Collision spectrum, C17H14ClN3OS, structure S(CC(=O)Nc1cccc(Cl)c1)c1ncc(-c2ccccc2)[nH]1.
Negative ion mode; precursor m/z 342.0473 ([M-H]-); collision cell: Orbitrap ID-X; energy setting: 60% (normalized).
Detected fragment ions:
mass = 215.0289 187.0337 175.0337 174.0258 160.0228 143.0616 126.0117 57.9755
Rel. Int. = 150 999 65 437 24 112 141 91
ion = [C11H7N2OS-] [C10H7N2S-] [C9H7N2S-] [C9H6N2S-] [C9H6NS-] [C9H7N2-] [C6H5ClN-] [CNS-]
